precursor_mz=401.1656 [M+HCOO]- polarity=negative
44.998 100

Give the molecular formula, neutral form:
C19H24N4OS
Identify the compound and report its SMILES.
O=C(NCc1ccncc1)N1CCC(c2nc3c(s2)CCCC3)CC1
Which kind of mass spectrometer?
Orbitrap ID-X
CE:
15% (normalized)
